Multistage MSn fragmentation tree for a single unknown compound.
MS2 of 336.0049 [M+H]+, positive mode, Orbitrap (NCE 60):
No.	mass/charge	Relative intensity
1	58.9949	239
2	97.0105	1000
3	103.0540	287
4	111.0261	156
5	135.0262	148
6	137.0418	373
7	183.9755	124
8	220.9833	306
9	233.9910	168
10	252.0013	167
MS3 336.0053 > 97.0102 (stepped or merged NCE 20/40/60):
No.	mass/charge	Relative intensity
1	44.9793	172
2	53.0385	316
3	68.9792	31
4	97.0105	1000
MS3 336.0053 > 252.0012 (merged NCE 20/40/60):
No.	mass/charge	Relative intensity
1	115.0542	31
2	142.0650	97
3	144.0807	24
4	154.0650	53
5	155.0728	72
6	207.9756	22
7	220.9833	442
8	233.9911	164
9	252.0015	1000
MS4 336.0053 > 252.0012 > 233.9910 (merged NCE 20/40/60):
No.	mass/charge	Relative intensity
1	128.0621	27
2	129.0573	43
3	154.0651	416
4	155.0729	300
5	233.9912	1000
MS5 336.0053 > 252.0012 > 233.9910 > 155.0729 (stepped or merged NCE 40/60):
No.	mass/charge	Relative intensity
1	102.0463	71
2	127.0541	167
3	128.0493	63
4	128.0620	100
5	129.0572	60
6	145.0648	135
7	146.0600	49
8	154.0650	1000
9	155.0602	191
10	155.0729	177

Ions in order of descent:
C15H15BrNOS+ -(C10H10BrNO)-> C5H5S+
C15H15BrNOS+ -(C4H4S)-> C11H11BrNO+ -(H2O)-> C11H9BrN+ -(Br)-> C11H9N+
Question: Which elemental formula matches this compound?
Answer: C15H14BrNOS
Question: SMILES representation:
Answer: C1CC2C(c3cccs3)Nc3ccc(Br)cc3C2O1
